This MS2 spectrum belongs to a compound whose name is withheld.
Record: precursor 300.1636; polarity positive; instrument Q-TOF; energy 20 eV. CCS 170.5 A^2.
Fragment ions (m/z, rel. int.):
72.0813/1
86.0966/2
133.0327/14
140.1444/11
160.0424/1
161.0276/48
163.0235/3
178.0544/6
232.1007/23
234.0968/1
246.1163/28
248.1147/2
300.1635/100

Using [M+H]+, the arithmetic 300.1636 - 1.0073 gives 299.1563 Da for M.
Formula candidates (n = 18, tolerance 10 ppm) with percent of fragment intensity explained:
C15H25NO3S +2.7 ppm, 58%
C9H26N5O2PS +6.2 ppm, 58%
C12H23F2NO5 +6.3 ppm, 47%
C8H22FN7O2S +7.9 ppm, 51%
Parsimony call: C15H25NO3S (+2.7 ppm, RDBE 4) beats C9H26N5O2PS, which covers the fragments equally but needs more heteroatom kinds.
Here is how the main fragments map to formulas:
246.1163 C11H20NO3S+, loss of C4H6
232.1007 C10H18NO3S+, loss of C5H8
161.0276 C6H9O3S+, loss of C9H17N
140.1444 C9H18N+, loss of C6H8O3S
133.0327 C5H9O2S+, loss of C10H17NO
Fragments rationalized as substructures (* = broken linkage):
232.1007 *N(CC1CC1)C(=O)C1CCS(=O)(=O)CC1
161.0276 *C(=O)C1CCS(=O)(=O)CC1
140.1444 *N(CC1CCC1)CC1CC1
133.0327 *C1CCS(=O)(=O)CC1
Everything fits N-(cyclobutylmethyl)-N-(cyclopropylmethyl)-1,1-dioxo-1lambda6-thiane-4-carboxamide, C15H25NO3S, SMILES O=C(C1CCS(=O)(=O)CC1)N(CC1CCC1)CC1CC1.
